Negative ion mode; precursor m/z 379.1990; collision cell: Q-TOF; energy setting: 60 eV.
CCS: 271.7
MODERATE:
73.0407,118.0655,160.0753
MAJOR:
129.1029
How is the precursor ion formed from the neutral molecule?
[M+HCOO]-
Molecular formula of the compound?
C17H26N4O3
Note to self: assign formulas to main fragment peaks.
160.0753 C10H10NO-, 129.1029 C6H13N2O-, 118.0655 C8H8N-
What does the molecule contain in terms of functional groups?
amide; urea; benzene ring
Q: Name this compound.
N-tert-butyl-2-({[2-(4-acetamidophenyl)ethyl]carbamoyl}amino)acetamide
Propose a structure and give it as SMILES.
CC(=O)Nc1ccc(CCNC(=O)NCC(=O)NC(C)(C)C)cc1
